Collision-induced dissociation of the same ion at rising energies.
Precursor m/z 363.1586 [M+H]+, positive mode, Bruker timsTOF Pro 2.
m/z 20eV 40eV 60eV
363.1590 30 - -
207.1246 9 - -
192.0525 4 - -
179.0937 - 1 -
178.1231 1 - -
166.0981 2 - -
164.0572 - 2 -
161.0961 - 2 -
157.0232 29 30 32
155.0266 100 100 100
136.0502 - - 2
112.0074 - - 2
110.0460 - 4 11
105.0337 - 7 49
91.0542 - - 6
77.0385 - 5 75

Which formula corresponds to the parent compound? C18H23ClN4O2
Deduced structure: CCOc1ccnc(N2CCN(Cc3ccc(OC)c(Cl)c3)CC2)n1
